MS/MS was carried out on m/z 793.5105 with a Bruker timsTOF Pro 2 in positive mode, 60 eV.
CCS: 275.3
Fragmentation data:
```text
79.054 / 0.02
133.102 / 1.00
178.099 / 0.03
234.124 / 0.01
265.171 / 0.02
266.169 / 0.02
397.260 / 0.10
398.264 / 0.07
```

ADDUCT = [2M+H]+
NEUTRAL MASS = 396.2525
FORMULA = C23H32N4O2
GROUPS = amide, secondary amine, benzene ring, morpholine, pyrazole
SMILES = Cc1cc(C)c(CNCC2CCn3ncc(C(=O)N4CCOCC4)c3C2)c(C)c1
